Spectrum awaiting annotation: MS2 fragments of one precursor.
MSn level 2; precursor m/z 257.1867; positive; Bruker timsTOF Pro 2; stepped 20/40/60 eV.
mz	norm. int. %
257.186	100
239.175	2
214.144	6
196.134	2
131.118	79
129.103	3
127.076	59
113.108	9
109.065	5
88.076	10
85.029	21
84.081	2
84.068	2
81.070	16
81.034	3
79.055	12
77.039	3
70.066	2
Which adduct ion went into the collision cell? [M+H]+
Give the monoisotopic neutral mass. 256.1787
What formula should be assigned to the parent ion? C13H25N2O3+
Propose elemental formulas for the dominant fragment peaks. 214.144 C11H20NO3+; 131.118 C6H15N2O+; 127.076 C7H11O2+; 113.108 C6H13N2+; 88.076 C4H10NO+; 85.029 C4H5O2+; 81.070 C6H9+; 79.055 C6H7+
Peak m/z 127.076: C7H11O2+
Lost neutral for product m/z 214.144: C2H5N
Q: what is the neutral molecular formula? C13H24N2O3
RDB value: 3
Present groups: amide, alcohol, tertiary amine, piperazine
Structure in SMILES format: O=C(CCC1CCCO1)N1CCN(CCO)CC1
